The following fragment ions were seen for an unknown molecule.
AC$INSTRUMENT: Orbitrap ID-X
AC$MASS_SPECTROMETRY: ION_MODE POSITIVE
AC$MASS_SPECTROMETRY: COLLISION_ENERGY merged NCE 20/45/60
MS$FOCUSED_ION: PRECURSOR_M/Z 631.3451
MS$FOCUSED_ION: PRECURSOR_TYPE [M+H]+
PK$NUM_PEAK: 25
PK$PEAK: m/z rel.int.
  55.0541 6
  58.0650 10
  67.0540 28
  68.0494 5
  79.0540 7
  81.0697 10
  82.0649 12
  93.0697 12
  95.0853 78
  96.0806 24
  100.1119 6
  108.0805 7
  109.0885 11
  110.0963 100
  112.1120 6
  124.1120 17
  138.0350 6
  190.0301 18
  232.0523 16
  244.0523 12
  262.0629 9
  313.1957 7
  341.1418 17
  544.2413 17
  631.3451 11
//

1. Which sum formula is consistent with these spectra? C32H47FN6O4S
2. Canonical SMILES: CCN(C(=O)c1cc(F)ccc1Oc1cncnc1N1CC2(CCN(CC3CCC(NS(=O)(=O)CC)CC3)CC2)C1)C(C)C
